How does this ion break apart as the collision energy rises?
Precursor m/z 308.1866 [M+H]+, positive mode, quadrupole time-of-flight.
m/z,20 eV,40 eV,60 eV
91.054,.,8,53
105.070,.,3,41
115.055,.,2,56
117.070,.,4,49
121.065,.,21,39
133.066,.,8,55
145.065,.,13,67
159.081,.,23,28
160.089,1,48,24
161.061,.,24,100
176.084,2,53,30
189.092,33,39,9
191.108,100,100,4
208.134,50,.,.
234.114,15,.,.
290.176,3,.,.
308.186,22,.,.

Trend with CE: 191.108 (C12H15O2+) dominant early, 161.061 (C10H9O2+) dominant late.
Q: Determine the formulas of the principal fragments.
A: 234.114 C13H16NO3+; 208.134 C12H18NO2+; 191.108 C12H15O2+; 189.092 C12H13O2+; 176.084 C11H12O2+; 161.061 C10H9O2+; 160.089 C11H12O+; 159.081 C11H11O+
Q: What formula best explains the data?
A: C17H25NO4
Q: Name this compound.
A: (2S)-1-{3-[(3,5-dimethoxyphenyl)methyl]azetidin-1-yl}-2-hydroxy-3-methylbutan-1-one
Q: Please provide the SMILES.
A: COc1cc(CC2CN(C(=O)C(O)C(C)C)C2)cc(OC)c1
